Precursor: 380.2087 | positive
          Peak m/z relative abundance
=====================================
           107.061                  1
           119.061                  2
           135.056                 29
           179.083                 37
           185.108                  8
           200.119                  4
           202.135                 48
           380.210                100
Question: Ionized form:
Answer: [M+H]+
Question: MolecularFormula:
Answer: C21H25N5O2
Question: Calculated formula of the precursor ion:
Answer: C21H26N5O2+
Question: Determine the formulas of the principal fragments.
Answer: 202.135 C12H16N3+; 200.119 C12H14N3+; 185.108 C12H13N2+; 179.083 C9H11N2O2+; 135.056 C7H7N2O+
Question: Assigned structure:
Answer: C1CC(c2nc3ccccc3[nH]2)CCN1C(=O)c1n[nH]c2c1CC(C)OC2C
Question: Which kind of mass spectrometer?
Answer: Bruker timsTOF Pro 2
Question: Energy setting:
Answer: stepped 20/40/60 eV
Question: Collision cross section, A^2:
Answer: 194.4
